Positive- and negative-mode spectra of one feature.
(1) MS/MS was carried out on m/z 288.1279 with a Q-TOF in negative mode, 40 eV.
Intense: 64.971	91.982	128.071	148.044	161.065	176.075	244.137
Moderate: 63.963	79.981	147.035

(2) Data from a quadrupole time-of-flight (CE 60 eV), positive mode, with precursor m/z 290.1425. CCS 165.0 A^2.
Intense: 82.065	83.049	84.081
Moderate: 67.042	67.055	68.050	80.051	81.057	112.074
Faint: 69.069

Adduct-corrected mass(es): 289.1352 from 288.1279 as [M-H]-, 289.1352 from 290.1425 as [M+H]+.
Formula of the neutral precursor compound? C13H23NO4S. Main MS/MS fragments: from the [M-H]- precursor, 244.137 C12H22NO2S-; 176.075 C7H14NO2S-; 161.065 C7H13O2S-; 148.044 C5H10NO2S-; 91.982 CH2NO2S-. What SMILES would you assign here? C1CCCCC1CS(=O)(=O)N1CC(C)C(C(=O)O)C1.
